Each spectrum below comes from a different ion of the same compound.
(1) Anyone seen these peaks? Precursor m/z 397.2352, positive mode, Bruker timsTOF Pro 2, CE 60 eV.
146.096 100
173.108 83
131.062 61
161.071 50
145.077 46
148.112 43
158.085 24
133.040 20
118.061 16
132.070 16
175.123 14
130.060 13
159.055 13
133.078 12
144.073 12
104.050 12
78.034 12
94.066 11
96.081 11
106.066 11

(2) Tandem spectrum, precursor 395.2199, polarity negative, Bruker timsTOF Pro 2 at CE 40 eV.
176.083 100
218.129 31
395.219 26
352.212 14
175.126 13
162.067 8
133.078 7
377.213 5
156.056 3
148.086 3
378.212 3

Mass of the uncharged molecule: 396.2279 from 397.2352 as [M+H]+, 396.2272 from 395.2199 as [M-H]-.
Formula	C21H28N6O2
Fragments	from the [M+H]+ precursor, 173.108 C11H13N2+; 161.071 C9H9N2O+; 146.096 C10H12N+; 145.077 C9H9N2+; 131.062 C8H7N2+
Smiles	C1CC(C)CN(c2cc(C(=O)NCC3CCn4ncc(C(N)=O)c4C3)ccn2)C1
